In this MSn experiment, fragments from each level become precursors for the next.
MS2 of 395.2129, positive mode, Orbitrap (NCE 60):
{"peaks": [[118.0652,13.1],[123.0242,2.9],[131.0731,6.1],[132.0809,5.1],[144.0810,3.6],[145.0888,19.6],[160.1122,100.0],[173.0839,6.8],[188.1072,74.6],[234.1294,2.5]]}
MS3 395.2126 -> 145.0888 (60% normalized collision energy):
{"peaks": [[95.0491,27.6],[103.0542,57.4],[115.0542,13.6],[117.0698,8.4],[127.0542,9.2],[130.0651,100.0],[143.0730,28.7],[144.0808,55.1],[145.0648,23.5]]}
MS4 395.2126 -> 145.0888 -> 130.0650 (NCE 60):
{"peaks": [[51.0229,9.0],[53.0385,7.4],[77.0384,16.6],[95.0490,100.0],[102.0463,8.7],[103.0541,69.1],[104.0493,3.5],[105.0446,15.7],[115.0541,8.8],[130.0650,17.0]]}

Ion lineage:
C24H28FN2O2+ -(C14H17FNO2)-> C10H11N+ -(CH3)-> C9H8N+
The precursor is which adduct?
[M+H]+
Q: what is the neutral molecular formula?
C24H27FN2O2
Best-matching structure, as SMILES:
CC1(C)C(=O)N(CCN2CCC(C(=O)c3ccc(F)cc3)CC2)c2ccccc21
